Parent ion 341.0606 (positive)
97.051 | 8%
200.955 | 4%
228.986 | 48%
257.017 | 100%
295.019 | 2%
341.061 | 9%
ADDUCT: [M+H]+
NEUTRAL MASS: 340.0535
FORMULA: C13H17BrN4O2
FRAGMENTS: 257.017 C11H14BrO2+; 228.986 C9H10BrO2+; 97.051 C3H5N4+
SMILES: CCOc1c(Br)cc(CNc2ncn[nH]2)cc1OCC
INSTRUMENT: Orbitrap ID-X
COLLISION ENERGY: NCE 20
